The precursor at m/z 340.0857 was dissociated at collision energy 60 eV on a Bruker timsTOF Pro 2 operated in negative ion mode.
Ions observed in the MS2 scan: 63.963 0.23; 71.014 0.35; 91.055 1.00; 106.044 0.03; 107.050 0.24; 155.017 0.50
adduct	[M-H]-
formula	C15H19NO6S
fragments	155.017 C7H7O2S-; 91.055 C7H7-; 71.014 C3H3O2-
smiles	O=C(CCS(=O)(=O)c1ccc(C)cc1)N1CCOCC1C(=O)O
